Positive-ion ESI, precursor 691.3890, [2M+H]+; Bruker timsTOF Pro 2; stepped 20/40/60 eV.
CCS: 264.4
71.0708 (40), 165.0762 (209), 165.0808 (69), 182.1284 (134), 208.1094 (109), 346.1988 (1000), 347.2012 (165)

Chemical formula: C16H23N7O2. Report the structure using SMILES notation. CC(C)c1nc(C2CCCN2C(=O)Nc2cnc(N(C)C)nc2)no1.
